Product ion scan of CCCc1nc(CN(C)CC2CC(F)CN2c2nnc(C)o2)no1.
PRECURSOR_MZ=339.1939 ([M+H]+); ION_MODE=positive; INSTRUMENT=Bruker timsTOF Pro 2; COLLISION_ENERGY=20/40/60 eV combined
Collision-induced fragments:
**+++, > 30 %** 227.1315
**++, 5–30 %** 83.0248 108.0816 113.0719 114.0725 184.0891 196.0890 339.1944
**+, ≤ 5 %** 144.0701 151.0875 164.0825 169.0911 207.1249
